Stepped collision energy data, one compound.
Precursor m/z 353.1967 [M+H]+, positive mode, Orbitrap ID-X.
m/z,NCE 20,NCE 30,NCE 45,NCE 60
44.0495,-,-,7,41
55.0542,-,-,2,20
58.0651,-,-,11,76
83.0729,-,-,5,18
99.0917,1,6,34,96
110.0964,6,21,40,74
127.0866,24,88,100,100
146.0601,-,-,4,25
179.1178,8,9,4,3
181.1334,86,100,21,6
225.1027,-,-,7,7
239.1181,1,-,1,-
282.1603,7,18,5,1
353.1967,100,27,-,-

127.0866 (C6H11N2O+) becomes the base peak at high energy, while 353.1967 (C20H25N4O2+) holds that role at low energy.
Can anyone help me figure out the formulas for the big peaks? 282.1603 C17H20N3O+; 181.1334 C10H17N2O+; 146.0601 C9H8NO+; 127.0866 C6H11N2O+; 110.0964 C7H12N+; 99.0917 C5H11N2+; 83.0729 C5H9N+; 58.0651 C3H8N+
MolecularFormula: C20H24N4O2
What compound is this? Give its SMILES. c1ccc2ccnc(C(=O)NC3CCN(C4CCN(C)C4=O)CC3)c2c1
